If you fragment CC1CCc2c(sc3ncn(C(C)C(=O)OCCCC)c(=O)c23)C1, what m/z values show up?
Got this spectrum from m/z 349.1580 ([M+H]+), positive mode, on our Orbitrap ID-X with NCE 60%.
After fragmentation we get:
weak, ≤ 5 %: 170.0266, 203.0634 [C11H11N2S+], 247.0896 [C13H15N2OS+]
medium, 5–30 %: 179.0271 [C8H7N2OS+], 194.0631, 293.0952 [C14H17N2O3S+]
strong, > 30 %: 221.0741 [C11H13N2OS+]
